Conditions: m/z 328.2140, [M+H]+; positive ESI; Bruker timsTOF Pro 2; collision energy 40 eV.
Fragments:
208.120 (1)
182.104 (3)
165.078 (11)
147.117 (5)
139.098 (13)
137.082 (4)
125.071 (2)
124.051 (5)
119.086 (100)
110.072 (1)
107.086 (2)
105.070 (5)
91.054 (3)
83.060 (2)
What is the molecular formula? C18H25N5O
Canonical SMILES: Cc1cc(C)cc(CC(C)NC(=O)N2CCn3nc(C)nc3C2)c1
Record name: N-[1-(3,5-dimethylphenyl)propan-2-yl]-2-methyl-5H,6H,7H,8H-[1,2,4]triazolo[1,5-a]pyrazine-7-carboxamide
